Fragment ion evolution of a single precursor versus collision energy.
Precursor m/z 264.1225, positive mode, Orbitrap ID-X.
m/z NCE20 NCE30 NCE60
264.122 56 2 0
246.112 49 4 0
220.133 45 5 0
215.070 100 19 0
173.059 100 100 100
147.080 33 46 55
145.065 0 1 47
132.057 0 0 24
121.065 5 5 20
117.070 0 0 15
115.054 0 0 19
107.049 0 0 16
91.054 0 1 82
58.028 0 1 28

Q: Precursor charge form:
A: [M+H]+
Q: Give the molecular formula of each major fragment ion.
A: 246.112 C14H16NO3+, 220.133 C13H18NO2+, 215.070 C13H11O3+, 173.059 C11H9O2+, 147.080 C10H11O+, 145.065 C10H9O+, 132.057 C9H8O+, 121.065 C8H9O+
Q: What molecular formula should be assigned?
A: C14H17NO4
Q: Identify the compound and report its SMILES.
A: COc1ccc(C2C(C(=O)O)CCC(=O)N2C)cc1
